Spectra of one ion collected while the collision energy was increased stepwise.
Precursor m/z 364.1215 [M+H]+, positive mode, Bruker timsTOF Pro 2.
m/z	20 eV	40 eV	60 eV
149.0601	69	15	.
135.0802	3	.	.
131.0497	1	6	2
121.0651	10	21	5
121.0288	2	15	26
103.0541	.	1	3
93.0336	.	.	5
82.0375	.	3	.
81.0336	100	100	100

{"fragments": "149.0601 C9H9O2+; 121.0651 C8H9O+; 121.0288 C7H5O2+; 81.0336 C5H5O+", "formula": "C18H21NO5S", "name": "N-(1,1-dioxo-1lambda6-thiolan-3-yl)-2-ethoxy-N-[(furan-2-yl)methyl]benzamide", "smiles": "CCOc1ccccc1C(=O)N(Cc1ccco1)C1CCS(=O)(=O)C1"}
